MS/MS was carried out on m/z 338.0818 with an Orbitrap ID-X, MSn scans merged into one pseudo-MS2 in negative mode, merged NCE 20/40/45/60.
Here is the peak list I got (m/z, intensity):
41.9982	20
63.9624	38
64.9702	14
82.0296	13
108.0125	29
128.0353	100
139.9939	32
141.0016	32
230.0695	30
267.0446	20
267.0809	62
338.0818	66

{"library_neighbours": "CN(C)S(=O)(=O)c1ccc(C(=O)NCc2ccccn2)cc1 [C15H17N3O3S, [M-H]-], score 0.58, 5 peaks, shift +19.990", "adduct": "[M-H]-", "neutral_mass": "339.0889", "formula": "C14H17N3O5S", "precursor_ion": "C14H16N3O5S-", "fragments": "267.0809 C12H15N2O3S-, 139.9939 C6H4O2S-, 63.9624 O2S-", "smiles": "CN(C)S(=O)(=O)c1ccc(C(=O)NC2CCC(=O)NC2=O)cc1"}
